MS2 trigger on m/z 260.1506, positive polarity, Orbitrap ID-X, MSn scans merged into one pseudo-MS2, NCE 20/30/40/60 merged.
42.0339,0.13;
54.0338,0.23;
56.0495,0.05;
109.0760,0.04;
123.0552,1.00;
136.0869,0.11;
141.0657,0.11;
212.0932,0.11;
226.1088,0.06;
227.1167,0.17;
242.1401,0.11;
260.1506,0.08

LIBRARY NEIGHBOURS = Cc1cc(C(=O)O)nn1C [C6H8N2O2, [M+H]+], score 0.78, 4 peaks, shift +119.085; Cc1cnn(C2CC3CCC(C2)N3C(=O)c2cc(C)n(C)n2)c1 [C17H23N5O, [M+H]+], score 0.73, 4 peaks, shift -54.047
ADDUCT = [M+H]+
NEUTRAL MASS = 259.1433
FORMULA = C13H17N5O
FRAGMENTS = 227.1167 C12H13N5+, 123.0552 C6H7N2O+, 42.0339 C2H4N+
SMILES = Cc1cc(C(=O)Nc2cccnc2N(C)C)nn1C
